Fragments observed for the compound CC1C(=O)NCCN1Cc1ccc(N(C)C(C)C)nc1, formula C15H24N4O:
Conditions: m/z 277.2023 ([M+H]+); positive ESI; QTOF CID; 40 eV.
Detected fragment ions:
abundant (> 30 %): m/z 121.077 [C7H9N2+]; 123.092 [C7H11N2+]
less abundant (5–30 %): m/z 82.066 [C5H8N+]; 92.050 [C6H6N+]; 94.066 [C6H8N+]; 99.092 [C5H11N2+]; 109.077 [C6H9N2+]; 163.123 [C10H15N2+]; 165.139 [C10H17N2+]
low abundance (≤ 5 %): m/z 93.058 [C6H7N+]; 107.061 [C6H7N2+]
Ion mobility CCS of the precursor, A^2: 173.2
